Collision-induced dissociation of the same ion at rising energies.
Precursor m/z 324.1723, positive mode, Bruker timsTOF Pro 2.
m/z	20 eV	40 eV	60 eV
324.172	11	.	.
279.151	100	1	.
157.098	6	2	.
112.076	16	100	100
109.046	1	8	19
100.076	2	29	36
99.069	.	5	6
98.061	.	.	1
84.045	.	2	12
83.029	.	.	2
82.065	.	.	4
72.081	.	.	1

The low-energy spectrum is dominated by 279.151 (C15H20FN2O2+), the high-energy spectrum by 112.076 (C6H10NO+).
1. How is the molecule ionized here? [M+H]+
2. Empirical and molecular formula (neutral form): C16H22FN3O3
3. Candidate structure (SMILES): CC1OCCN(CC(=O)N(C)Cc2ccc(F)cc2)C1C(N)=O
